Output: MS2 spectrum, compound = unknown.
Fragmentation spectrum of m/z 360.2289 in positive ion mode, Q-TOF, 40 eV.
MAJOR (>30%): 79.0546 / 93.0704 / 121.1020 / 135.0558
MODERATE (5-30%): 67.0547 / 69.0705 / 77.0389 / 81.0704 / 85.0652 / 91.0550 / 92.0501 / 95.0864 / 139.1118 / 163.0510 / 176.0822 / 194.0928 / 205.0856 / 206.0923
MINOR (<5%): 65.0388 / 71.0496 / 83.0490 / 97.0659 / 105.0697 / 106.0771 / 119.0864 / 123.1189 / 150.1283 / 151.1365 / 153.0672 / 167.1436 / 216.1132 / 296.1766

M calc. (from [M+H]+): 360.2289 - 1.0073 = 359.2216 Da
Elemental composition C20H29N3O3 (+2.0 ppm, RDBE 8), picked from 28 formulas within 10 ppm.
Fragment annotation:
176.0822 C9H10N3O+, loss of C11H20O2
135.0558 C7H7N2O+, loss of C13H23NO2
121.1020 C9H13+, loss of C11H17N3O3
93.0704 C7H9+, loss of C13H21N3O3
79.0546 C6H7+, loss of C14H23N3O3
Substructures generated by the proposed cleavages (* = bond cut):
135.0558 *c1cc(C)c(C(N)=O)cn1
121.1020 *C1CC(*)C12CCCCC2
79.0546 *C1(*)CCCCC1
Compound: CCOC1CC(N(C)C(=O)c2cc(C)c(C(N)=O)cn2)C12CCCCC2; Formula: C20H29N3O3
